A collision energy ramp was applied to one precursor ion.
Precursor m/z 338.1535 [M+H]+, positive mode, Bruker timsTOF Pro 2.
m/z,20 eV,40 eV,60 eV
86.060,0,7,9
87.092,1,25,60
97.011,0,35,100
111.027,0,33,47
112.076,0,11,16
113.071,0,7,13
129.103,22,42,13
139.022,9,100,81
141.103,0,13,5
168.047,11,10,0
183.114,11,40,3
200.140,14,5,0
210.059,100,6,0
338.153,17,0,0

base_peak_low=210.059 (C10H12NO2S+); base_peak_high=97.011 (C5H5S+)
fragments: 210.059 C10H12NO2S+; 200.140 C9H18N3O2+; 183.114 C9H15N2O2+; 168.047 C8H10NOS+; 141.103 C7H13N2O+; 139.022 C7H7OS+; 129.103 C6H13N2O+; 113.071 C5H9N2O+
formula: C16H23N3O3S
smiles: CC(=O)N1CCN(C(=O)CCNC(=O)CCc2ccsc2)CC1
